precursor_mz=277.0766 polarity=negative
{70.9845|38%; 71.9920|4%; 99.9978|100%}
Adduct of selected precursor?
[M-H]-
Possible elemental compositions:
C12H14N4O2S (+0.5 ppm), C8H17ClF2N2O4 (-2.2 ppm), C14H15ClN2O2 (+6.0 ppm), C19H15Cl (-8.5 ppm); 36 CHNOPSFCl formulas within 10 ppm
Proposed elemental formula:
C12H14N4O2S
Annotate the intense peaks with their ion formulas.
99.9978 C2H2N3S-
Groups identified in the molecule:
alcohol, urea, benzene ring
Structure, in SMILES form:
c1ccccc1CC(CO)NC(=O)Nc1cnns1
Which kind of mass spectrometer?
Bruker timsTOF Pro 2
Which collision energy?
stepped 20/40/60 eV
Collision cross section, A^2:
162.4
